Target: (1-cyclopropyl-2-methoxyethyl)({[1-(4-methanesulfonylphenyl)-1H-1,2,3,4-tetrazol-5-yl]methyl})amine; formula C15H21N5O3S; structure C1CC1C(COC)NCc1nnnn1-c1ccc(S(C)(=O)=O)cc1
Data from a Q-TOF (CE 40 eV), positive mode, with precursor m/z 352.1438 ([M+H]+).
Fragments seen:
65.039	5
67.055	36
69.070	3
96.081	51
99.081	82
118.053	12
119.060	8
128.107	48
130.053	5
131.061	33
146.059	4
146.071	4
200.119	5
209.039	40
225.045	100
239.059	4
